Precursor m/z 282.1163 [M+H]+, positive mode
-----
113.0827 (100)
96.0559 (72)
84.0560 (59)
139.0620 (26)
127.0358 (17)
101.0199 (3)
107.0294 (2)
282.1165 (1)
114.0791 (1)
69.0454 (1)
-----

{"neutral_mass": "281.1088", "formula": "C12H13F2N5O", "fragments": "139.0620 C5H7N4O+; 127.0358 C7H5F2+; 113.0827 C4H9N4+; 96.0559 C4H6N3+; 84.0560 C3H6N3+", "groups": "urea, benzene ring, aryl fluoride", "smiles": "Cn1ncnc1CNC(=O)NCc1cc(F)cc(F)c1", "name": "1-[(3,5-difluorophenyl)methyl]-3-[(1-methyl-1H-1,2,4-triazol-5-yl)methyl]urea", "instrument": "Bruker timsTOF Pro 2", "collision_energy": "stepped 20/40/60 eV", "ccs": "163.9"}
